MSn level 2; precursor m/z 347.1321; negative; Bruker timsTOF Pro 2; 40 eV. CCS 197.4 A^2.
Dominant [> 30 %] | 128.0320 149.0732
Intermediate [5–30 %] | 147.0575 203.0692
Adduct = [M-H]-
Neutral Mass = 348.1398
Candidate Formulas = C9H22F2N6O4S (+0.7 ppm), C17H18F2N4O2 (-1.2 ppm), C12H24N6O2S2 (-2.4 ppm), C19H25ClN2S (-9.5 ppm); 74 CHNOPSFCl formulas within 10 ppm
Formula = C17H18F2N4O2
Groups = amide; benzene ring; pyridine; aryl fluoride
Smiles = CCNC(=O)c1ccc(N(C)CC(=O)Nc2cc(F)cc(F)c2)nc1
